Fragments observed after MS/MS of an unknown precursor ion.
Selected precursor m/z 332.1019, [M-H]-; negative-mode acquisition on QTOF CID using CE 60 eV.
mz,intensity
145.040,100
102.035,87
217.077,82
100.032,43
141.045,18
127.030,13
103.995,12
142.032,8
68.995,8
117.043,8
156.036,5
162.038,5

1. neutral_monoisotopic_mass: 333.1089
2. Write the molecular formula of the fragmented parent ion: C17H13F3N3O-
3. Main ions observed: 217.077 C15H9N2-, 145.040 C8H5N2O-, 102.035 C7H4N-
4. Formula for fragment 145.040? C8H5N2O-
5. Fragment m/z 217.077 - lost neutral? C2H4F3NO
6. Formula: C17H14F3N3O
7. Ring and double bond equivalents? 11
8. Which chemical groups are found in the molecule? amide; aniline nitrogen; nitrile; benzene ring; trifluoromethyl
9. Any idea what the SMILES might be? N#Cc1ccccc1CNc1ccccc1C(=O)NCC(F)(F)F
